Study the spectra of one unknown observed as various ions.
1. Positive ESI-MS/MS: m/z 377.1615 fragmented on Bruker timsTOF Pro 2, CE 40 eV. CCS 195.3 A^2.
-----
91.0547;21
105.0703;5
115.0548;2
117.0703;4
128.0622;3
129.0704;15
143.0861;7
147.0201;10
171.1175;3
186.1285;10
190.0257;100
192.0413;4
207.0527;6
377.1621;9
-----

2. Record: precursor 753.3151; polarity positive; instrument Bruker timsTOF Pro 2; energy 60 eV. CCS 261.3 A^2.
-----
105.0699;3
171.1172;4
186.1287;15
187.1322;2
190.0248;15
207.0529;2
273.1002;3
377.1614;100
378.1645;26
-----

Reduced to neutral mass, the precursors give 376.1542 from 377.1615 as [M+H]+, 376.1539 from 753.3151 as [2M+H]+.
Question: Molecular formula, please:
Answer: C21H20N4O3
Question: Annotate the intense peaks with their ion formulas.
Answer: from the [2M+H]+ precursor, 377.1614 C21H21N4O3+, 190.0248 C8H4N3O3+, 186.1287 C13H16N+, 171.1172 C13H15+
Question: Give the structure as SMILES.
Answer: O=C(c1cnc2[nH]c(=O)[nH]c(=O)c2c1)N1C2CCC1CC(c1ccccc1)C2
Question: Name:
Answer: 6-[(1R,3R,5S)-3-phenyl-8-azabicyclo[3.2.1]octane-8-carbonyl]-1H,2H,3H,4H-pyrido[2,3-d]pyrimidine-2,4-dione
